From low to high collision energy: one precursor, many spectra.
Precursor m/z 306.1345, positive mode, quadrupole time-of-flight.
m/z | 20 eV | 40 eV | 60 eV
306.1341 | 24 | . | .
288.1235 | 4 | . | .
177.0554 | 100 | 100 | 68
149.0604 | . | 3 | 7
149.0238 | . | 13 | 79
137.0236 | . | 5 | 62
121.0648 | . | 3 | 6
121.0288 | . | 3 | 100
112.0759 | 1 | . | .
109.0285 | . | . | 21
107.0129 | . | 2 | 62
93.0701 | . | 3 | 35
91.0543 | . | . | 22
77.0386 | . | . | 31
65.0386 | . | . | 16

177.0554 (C10H9O3+) dominates at low energy and 121.0288 (C7H5O2+) at high energy.
Adduct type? [M+H]+. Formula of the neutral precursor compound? C16H19NO5. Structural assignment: O=C(O)C1CCCN(C(=O)c2ccc3c(c2)OCCCO3)C1.
